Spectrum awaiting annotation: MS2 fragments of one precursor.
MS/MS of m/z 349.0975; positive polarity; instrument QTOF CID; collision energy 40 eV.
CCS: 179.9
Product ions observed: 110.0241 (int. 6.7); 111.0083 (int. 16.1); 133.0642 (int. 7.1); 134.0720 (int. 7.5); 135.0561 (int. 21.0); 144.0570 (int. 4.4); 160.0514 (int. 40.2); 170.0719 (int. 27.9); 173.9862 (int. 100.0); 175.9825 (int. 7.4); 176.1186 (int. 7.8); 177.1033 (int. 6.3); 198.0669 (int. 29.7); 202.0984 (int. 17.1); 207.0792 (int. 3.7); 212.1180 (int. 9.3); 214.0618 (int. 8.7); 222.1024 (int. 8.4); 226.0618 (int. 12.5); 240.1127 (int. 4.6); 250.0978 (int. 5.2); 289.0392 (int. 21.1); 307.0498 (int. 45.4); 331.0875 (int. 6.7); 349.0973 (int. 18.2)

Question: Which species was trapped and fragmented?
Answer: [M+H]+
Question: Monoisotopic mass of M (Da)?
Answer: 348.0892
Question: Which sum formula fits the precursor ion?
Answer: C15H17N4O4S+
Question: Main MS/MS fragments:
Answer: 307.0498 C12H11N4O4S+, 173.9862 C5H4NO4S+, 160.0514 C8H6N3O+
Question: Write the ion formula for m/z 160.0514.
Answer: C8H6N3O+
Question: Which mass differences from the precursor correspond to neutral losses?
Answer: C3H6 (propene) to 307.0498
Question: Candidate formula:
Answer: C15H16N4O4S
Question: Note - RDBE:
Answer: 10
Question: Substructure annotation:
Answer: amide; sulfonamide; benzene ring; furan; imidazole
Question: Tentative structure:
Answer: CCCn1c(NC(=O)c2ccc(S(N)(=O)=O)o2)nc2ccccc21
